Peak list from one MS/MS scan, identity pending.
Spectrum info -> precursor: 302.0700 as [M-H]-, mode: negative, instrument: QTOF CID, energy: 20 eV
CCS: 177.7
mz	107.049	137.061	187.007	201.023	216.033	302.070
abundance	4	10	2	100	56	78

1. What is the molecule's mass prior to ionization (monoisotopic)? 303.0777
2. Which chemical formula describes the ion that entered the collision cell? C12H16NO6S-
3. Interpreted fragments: 216.033 C8H10NO4S-; 201.023 C8H9O4S-; 137.061 C8H9O2-; 107.049 C7H7O-
4. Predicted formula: C12H17NO6S
5. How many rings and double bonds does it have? 5
6. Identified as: (2R)-2-(2,4-dimethoxybenzenesulfonamido)butanoic acid
7. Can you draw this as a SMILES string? CCC(NS(=O)(=O)c1ccc(OC)cc1OC)C(=O)O
